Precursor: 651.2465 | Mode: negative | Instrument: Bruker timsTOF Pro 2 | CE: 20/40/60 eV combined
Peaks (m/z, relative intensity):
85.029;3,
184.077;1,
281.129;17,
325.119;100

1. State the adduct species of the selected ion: [2M-H]-
2. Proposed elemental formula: C18H18N2O4
3. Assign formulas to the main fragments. 325.119 C18H17N2O4-, 281.129 C17H17N2O2-
4. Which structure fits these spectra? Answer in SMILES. C1(c2oc(-c3ccccc3)nc2C(=O)N2CCCC2C(=O)O)CC1
